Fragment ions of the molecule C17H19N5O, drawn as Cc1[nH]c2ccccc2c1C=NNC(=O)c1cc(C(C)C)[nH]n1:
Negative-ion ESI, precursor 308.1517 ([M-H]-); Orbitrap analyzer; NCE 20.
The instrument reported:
130.0654 [4.9] C9H8N-, 152.0821 [5.1] C7H10N3O-, 155.0607 [17.8] C10H7N2-, 177.0772 [3.1] C8H9N4O-, 308.1507 [100.0] C17H18N5O-
